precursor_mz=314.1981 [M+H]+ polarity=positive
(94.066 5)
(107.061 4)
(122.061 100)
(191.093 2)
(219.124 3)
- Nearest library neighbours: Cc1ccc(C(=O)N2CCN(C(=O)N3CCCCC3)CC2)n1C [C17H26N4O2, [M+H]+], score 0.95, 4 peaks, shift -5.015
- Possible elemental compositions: C17H23N5O (+1.8 ppm), C14H24FN5O2 (-1.9 ppm), C11H25F2N5O3 (-5.5 ppm); 17 CHNOPSFCl formulas within 10 ppm
- Neutral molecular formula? C17H23N5O
- For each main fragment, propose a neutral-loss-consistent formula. 219.124 C11H15N4O+; 122.061 C7H8NO+; 107.061 C6H7N2+; 94.066 C6H8N+
- State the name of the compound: 1-(1,5-dimethyl-1H-pyrrole-2-carbonyl)-N-methyl-N-[(pyrimidin-2-yl)methyl]pyrrolidin-3-amine
- Which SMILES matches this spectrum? Cc1ccc(C(=O)N2CCC(N(C)Cc3ncccn3)C2)n1C
- MS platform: Bruker timsTOF Pro 2
- Energy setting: 40 eV
- Collision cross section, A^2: 172.0
